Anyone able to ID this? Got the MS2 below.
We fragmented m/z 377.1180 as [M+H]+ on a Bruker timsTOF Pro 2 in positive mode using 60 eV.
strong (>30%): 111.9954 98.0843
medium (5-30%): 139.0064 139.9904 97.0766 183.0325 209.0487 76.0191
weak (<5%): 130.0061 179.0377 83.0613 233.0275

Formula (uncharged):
C18H18ClFN4O2
What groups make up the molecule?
amide; tertiary amine; benzene ring; pyridine; piperazine; aryl fluoride; aryl chloride
Translate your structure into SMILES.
O=C(CN1CCN(C(=O)c2ccc(Cl)cn2)CC1)Nc1ccc(F)cc1
Library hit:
2-[4-(5-chloropyridine-2-carbonyl)piperazin-1-yl]-N-(4-fluorophenyl)acetamide
